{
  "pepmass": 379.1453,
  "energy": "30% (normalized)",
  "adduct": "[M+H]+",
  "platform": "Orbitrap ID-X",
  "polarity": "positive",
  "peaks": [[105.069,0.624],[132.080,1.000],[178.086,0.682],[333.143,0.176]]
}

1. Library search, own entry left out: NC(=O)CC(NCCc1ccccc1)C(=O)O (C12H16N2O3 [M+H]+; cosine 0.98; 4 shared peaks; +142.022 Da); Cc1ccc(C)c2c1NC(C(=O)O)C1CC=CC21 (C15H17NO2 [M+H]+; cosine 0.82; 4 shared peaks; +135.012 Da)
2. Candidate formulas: C18H18N8S (+1.3 ppm), C15H19FN8OS (-1.7 ppm), C13H22N4O9 (-1.7 ppm), C19H20F2N2O4 (-2.9 ppm); 64 CHNOPSFCl formulas within 5 ppm
3. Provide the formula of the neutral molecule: C19H20F2N2O4
4. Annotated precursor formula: C19H21F2N2O4+
5. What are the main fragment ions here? 178.086 C10H12NO2+; 132.080 C9H10N+; 105.069 C8H9+
6. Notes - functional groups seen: carboxylic acid, amide, secondary amine, benzene ring
7. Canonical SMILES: O=C(CC(NCCc1ccccc1)C(=O)O)Nc1ccc(OC(F)F)cc1
